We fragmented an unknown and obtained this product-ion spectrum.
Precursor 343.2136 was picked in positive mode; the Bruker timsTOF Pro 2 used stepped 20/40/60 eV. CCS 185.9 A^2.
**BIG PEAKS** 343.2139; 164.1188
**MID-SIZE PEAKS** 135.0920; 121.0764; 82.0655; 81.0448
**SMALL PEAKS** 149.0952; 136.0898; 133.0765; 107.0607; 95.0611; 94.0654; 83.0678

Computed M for [M+H]+: 343.2136 - 1.0073 = 342.2063
Formula: C19H26N4O2, +2.2 ppm, RDBE 9 (one of 33 candidates at 10 ppm).
My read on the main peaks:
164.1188 C9H14N3+, loss of C10H13NO2
135.0920 C8H11N2+, loss of C11H16N2O2
121.0764 C7H9N2+, loss of C12H18N2O2
95.0611 C5H7N2+, loss of C14H20N2O2
82.0655 C5H8N+, loss of C14H19N3O2
81.0448 C4H5N2+, loss of C15H22N2O2
Annotation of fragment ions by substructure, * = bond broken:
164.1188 *CN1CCCC(c2ccn[nH]2)C1
135.0920 *CCCC(C*)c1ccn[nH]1
82.0655 *C1CCCN(*)C1
81.0448 *C(*)c1ccn[nH]1
Final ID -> Cc1cccc(OCCNC(=O)CN2CCCC(c3ccn[nH]3)C2)c1 | C19H26N4O2
